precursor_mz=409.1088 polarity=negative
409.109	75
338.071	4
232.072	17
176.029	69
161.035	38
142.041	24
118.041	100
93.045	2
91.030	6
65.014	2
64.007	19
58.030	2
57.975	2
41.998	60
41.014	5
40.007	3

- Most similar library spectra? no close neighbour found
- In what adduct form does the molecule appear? [M-H]-
- Possible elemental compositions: C19H18N6O3S (-0.1 ppm), C26H18O5 (+1.6 ppm), C14H27ClF3N2O2PS (-2.6 ppm), C13H21Cl2FN8O2 (+3.0 ppm), C18H23ClN4O3S (-4.5 ppm); 105 CHNOPSFCl formulas within 5 ppm
- Which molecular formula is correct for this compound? C19H18N6O3S
- Diagnostic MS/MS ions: 41.998 = cyanate
- Functional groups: amide, benzene ring, pyridine, thiazole
- SMILES: NC(=O)CCNC(=O)c1ccc(NC(=O)c2csc(Nc3ccccn3)n2)cc1
- MS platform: Orbitrap ID-X, MSn scans merged into one pseudo-MS2
- Which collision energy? stepped or merged NCE 20/30/40/45/60
